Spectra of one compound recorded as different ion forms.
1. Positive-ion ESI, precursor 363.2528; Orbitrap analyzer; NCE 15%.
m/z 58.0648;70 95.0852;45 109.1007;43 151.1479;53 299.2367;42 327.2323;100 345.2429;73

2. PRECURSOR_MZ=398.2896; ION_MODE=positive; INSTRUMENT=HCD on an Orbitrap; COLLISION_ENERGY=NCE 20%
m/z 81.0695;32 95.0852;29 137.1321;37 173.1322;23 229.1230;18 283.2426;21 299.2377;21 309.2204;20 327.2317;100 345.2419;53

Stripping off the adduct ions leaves 380.2561 from 363.2528 as [M+H-H2O]+, 380.2558 from 398.2896 as [M+NH4]+.
{"formula": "C22H36O5", "fragments": "from the [M+H-H2O]+ precursor, 345.2429 C22H33O3+, 327.2323 C22H31O2+, 151.1479 C11H19+, 109.1007 C8H13+, 95.0852 C7H11+", "class": "Lipids and lipid-like molecules > Fatty Acyls > Fatty acids and conjugates", "smiles": "CCCCC(C)CC(O)C=CC1C(O)CC(=O)C1CCCCC=CC(=O)O", "name": "Limaprost"}
